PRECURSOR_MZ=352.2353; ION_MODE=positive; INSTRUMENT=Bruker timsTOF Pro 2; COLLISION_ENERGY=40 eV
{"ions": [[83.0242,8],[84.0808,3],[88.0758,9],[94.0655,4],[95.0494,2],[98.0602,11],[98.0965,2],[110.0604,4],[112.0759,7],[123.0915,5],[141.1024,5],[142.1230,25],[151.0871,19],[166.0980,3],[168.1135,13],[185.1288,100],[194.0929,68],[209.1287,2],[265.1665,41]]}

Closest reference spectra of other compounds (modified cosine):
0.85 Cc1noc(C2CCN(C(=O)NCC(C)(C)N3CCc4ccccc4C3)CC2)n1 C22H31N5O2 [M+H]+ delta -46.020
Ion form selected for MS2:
[M+H]+
Which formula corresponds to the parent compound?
C17H29N5O3
Assign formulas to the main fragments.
265.1665 C13H21N4O2+; 194.0929 C9H12N3O2+; 185.1288 C9H17N2O2+; 168.1135 C8H14N3O+; 151.0871 C8H11N2O+; 142.1230 C8H16NO+; 98.0602 C5H8NO+; 88.0758 C4H10NO+
Which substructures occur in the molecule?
tertiary amine, urea, piperidine, morpholine
Best-matching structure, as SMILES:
Cc1noc(C2CCN(C(=O)NC(C)C(C)N3CCOCC3)CC2)n1
